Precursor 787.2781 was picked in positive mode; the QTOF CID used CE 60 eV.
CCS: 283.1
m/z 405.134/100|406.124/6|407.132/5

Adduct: [2M+Na]+
Formula: C20H19FN4O3
